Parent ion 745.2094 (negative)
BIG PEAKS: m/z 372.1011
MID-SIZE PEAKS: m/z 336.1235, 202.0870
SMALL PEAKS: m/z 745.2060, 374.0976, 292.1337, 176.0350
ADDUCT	[2M-H]-
NEUTRAL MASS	373.1081
FORMULA	C20H20ClNO4
GROUPS	carboxylic acid; amide; benzene ring; aryl chloride
SMILES	O=C(O)c1cccc(CNC(=O)C2(c3ccccc3Cl)CCOCC2)c1
INSTRUMENT	Bruker timsTOF Pro 2
COLLISION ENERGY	20/40/60 eV combined
CCS	260.7
